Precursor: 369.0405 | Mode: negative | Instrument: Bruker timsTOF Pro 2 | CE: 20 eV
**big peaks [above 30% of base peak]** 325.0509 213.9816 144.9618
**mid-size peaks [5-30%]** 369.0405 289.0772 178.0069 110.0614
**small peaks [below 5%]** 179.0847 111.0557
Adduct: [M-H]-. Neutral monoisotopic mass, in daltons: 370.0487. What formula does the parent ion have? C16H15Cl2N2O4-. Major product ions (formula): 325.0509 C15H15Cl2N2O2-, 213.9816 C9H6Cl2NO-, 144.9618 C6H3Cl2-. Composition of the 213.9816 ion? C9H6Cl2NO-. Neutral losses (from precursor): CO2 (carbon dioxide) to 325.0509. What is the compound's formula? C16H16Cl2N2O4. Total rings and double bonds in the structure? 9. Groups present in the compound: carboxylic acid, amide, benzene ring, piperazine, aryl chloride. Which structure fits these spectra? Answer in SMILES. O=C(c1cc(Cl)cc(Cl)c1)N1CCN(C(=O)C2(C(=O)O)CC2)CC1.
